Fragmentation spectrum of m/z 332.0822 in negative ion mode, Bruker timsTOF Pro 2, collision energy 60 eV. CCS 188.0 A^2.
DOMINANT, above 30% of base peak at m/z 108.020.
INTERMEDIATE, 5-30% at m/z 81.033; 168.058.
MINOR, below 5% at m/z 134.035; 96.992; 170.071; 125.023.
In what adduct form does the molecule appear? [M-H]-. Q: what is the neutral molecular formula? C16H16ClN3O3. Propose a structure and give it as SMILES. O=C(O)C1CCC1C(=O)Nc1nccn1Cc1ccccc1Cl.
